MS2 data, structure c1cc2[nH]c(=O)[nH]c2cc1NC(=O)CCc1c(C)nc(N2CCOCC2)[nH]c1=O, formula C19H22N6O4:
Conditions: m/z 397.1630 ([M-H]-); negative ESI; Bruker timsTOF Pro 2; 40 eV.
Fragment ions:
(397.1605;0.08) "C19H21N6O4-"
(248.1047;0.56) "C12H14N3O3-"
(233.0842;0.03)
(233.0794;0.06)
(230.0935;0.04) "C12H12N3O2-"
(220.1065;0.03)
(206.0912;0.06)
(204.0772;0.03) "C10H10N3O2-"
(179.0439;0.03)
(174.0308;0.05) "C8H4N3O2-"
(148.0516;1.00) "C7H6N3O-"
(120.0559;0.02) "C6H6N3-"
